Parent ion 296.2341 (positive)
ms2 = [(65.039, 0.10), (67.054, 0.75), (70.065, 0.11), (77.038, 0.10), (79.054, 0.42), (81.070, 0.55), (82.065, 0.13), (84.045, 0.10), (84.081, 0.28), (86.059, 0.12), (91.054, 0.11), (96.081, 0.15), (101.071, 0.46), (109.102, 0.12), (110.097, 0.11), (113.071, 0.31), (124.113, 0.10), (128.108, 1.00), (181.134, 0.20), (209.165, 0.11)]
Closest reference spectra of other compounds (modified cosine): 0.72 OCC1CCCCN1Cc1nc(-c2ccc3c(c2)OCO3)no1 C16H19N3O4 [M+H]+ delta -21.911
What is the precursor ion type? [M+H]+
Formula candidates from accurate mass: C9H29N9S (+0.5 ppm), C13H30FN3O3 (-1.0 ppm), C16H29N3O2 (+2.9 ppm), C11H30ClN7 (+5.8 ppm), C11H27F2N7 (-9.4 ppm); 6 CHNOPSFCl formulas within 10 ppm
Top-ranked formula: C16H29N3O2
Fragment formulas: 128.108 C7H14NO+; 81.070 C6H9+; 67.054 C5H7+
What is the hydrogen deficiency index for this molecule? 4
Chemical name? 2-cyclobutyl-N-[1-(morpholin-4-yl)propan-2-yl]pyrrolidine-1-carboxamide
Structural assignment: C(C)(CN1CCOCC1)NC(=O)N1CCCC1C1CCC1
Instrument: Bruker timsTOF Pro 2
Energy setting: 60 eV
Collision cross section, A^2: 172.2
